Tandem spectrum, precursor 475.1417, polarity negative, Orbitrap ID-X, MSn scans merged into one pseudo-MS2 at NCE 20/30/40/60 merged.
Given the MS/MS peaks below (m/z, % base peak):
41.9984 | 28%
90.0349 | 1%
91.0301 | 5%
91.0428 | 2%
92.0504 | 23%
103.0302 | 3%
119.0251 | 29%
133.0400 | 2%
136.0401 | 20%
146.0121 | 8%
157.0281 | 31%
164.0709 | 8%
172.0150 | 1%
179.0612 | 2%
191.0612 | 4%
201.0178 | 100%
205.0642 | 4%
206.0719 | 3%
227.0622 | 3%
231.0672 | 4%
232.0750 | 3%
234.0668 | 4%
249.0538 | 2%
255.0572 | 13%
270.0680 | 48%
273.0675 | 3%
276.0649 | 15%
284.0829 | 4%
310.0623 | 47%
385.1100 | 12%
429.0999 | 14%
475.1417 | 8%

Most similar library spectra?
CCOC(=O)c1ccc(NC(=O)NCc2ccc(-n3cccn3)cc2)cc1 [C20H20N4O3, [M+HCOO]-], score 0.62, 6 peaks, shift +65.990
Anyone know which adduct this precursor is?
[M-H]-
Which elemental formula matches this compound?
C25H21FN4O5
What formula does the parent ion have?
C25H20FN4O5-
Which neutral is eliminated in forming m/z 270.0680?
C11H11NO3
Which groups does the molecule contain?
ester, amide, benzene ring, pyridine, pyrimidine, aryl fluoride
Enter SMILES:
CCOC(=O)c1ccccc1NC(=O)Cn1c(=O)n(Cc2ccc(F)cc2)c(=O)c2ncccc21
